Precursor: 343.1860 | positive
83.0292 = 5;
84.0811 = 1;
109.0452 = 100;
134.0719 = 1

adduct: [M+H]+
neutral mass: 342.1777
formula: C17H27FN2O2S
smiles: C(C)S(=O)(=O)N(C)C1CCN(C(CC)c2ccc(F)cc2)CC1
instrument: Bruker timsTOF Pro 2
collision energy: 60 eV
ccs: 176.6
